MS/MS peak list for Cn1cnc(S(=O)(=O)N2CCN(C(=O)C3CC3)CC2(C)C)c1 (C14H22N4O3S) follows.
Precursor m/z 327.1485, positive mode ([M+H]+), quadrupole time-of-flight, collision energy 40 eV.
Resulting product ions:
#mass	Abund	label
166.124	100	C10H16NO+
83.061	56	C4H7N2+
188.049	24	C6H10N3O2S+
259.122	14	C10H19N4O2S+
177.070	12
69.034	10	C4H5O+
162.034	10
165.140	9	C10H17N2+
98.097	8	C6H12N+
145.007	8	C4H5N2O2S+
84.082	5	C5H10N+
82.053	4	C4H6N2+
